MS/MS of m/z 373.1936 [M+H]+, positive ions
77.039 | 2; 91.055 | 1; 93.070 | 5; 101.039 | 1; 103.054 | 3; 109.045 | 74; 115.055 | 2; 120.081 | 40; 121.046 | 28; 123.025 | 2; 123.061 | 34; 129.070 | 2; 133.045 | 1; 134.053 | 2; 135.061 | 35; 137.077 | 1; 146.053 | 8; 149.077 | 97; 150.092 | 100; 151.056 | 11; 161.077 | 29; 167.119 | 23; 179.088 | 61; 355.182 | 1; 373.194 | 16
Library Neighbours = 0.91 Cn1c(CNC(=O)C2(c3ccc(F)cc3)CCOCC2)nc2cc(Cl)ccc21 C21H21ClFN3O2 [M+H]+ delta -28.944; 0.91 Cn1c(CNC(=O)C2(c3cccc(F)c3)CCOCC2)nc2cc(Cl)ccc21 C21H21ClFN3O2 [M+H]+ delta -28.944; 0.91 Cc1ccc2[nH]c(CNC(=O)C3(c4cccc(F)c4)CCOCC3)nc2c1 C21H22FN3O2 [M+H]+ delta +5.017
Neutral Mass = 372.1849
Candidate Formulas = C11H26F2N8O2S (-1.1 ppm), C21H25FN2O3 (+3.8 ppm), C29H24 (-4.0 ppm), C11H29N6O6P (-6.2 ppm), C16H25F5N2O2 (+7.3 ppm); 69 CHNOPSFCl formulas within 10 ppm
Formula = C21H25FN2O3
Fragments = 179.088 C11H12FO+, 149.077 C10H10F+, 109.045 C7H6F+
Smiles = COc1c(C)cnc(CNC(=O)C2(c3ccc(F)cc3)CCOCC2)c1C
Name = 4-(4-fluorophenyl)-N-[(4-methoxy-3,5-dimethylpyridin-2-yl)methyl]oxane-4-carboxamide
Instrument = Bruker timsTOF Pro 2
Collision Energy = 40 eV
Ccs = 190.3
